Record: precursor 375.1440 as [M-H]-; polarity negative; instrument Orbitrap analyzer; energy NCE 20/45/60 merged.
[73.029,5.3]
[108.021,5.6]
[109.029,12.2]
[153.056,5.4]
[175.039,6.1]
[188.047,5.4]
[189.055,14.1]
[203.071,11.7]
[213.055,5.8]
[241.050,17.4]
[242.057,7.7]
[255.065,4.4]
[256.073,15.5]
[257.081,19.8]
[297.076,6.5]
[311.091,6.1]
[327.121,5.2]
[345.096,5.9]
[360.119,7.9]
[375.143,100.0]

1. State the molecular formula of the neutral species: C20H24O7
2. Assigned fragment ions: 257.081 C15H13O4-; 256.073 C15H12O4-; 241.050 C14H9O4-
3. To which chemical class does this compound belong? Lignans, neolignans and related compounds > Aryltetralin lignans > 9,9p-dihydroxyaryltetralin lignans
4. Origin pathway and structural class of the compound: Shikimates and Phenylpropanoids > Lignans > Arylnaphthalene and aryltetralin lignans
5. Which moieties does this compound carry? phenol; alcohol; methoxy; benzene ring
6. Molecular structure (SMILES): COc1cc(C2c3cc(O)c(OC)cc3CC(O)(CO)C2CO)ccc1O
7. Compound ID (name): Cycloolivil
